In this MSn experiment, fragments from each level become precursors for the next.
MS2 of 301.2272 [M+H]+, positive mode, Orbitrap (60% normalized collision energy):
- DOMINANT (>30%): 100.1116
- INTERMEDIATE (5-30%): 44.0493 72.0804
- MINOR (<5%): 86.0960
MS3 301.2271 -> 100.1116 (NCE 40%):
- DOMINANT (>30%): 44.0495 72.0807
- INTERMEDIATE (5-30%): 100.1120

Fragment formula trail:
C19H29N2O+ -(C13H15NO)-> C6H14N+
1. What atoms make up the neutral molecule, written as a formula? C19H28N2O
2. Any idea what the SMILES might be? CCN(CC)C(C)C(=O)Nc1c2c(cc3c1CCC3)CCC2
